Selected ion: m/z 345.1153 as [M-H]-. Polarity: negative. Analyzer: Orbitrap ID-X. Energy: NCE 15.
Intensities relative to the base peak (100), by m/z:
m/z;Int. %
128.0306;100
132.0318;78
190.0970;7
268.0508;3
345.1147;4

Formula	C17H16F2N4O2
Fragments	190.0970 C10H12N3O-, 132.0318 C7H4N2O-, 128.0306 C6H4F2N-
Rdbe	11
Groups	tertiary amine; urea; benzene ring; aryl fluoride
Smiles	CN(C)Cc1noc2ccc(NC(=O)Nc3c(F)cccc3F)cc12
